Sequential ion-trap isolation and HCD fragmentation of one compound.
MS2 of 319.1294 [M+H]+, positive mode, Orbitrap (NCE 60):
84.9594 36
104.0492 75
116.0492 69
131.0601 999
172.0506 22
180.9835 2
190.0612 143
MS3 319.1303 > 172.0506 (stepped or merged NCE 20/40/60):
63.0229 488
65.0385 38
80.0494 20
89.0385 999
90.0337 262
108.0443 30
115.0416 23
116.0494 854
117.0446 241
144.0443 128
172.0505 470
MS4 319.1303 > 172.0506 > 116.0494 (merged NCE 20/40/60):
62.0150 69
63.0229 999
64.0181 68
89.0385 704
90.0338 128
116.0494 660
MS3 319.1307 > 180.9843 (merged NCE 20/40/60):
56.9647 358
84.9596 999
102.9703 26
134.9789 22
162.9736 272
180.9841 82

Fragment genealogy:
C17H15N6O+ -(C8H9N3)-> C9H6N3O+ -(CN2O)-> C8H6N+
{"formula": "C17H14N6O", "smiles": "O=C(NCc1nc2ccccc2[nH]1)c1cc(-c2ccncc2)n[nH]1"}
